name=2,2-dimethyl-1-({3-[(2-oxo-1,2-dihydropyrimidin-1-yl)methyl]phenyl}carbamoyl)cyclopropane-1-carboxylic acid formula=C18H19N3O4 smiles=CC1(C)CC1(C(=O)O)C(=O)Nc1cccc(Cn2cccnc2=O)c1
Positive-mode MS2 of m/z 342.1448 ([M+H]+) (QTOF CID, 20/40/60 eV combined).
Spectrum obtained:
high, above 30% of base peak: [246.114]
mid, 5-30%: [106.066 132.045 200.108 202.116 342.145]
low, below 5%: [158.061]
Collision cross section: 189.6
